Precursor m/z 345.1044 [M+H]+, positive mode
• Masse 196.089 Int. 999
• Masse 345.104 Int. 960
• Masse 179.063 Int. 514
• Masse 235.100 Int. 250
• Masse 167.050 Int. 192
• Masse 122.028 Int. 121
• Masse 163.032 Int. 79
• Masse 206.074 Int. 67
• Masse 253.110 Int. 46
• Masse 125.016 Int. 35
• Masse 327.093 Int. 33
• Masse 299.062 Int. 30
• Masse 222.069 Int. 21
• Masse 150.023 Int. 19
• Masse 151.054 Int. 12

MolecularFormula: C15H21ClN2O3S. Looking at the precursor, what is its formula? C15H22ClN2O3S+. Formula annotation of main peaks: 235.100 C13H16ClN2+; 206.074 C12H13ClN+; 196.089 C11H15ClN+; 167.050 C12H7O+; 122.028 C3H8NO2S+. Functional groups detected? amide; sulfonamide; benzene ring; piperidine; aryl chloride. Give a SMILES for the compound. CCS(=O)(=O)NCC(=O)N1CCCCC1c1cccc(Cl)c1. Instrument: Bruker timsTOF Pro 2. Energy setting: 20 eV. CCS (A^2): 179.2.
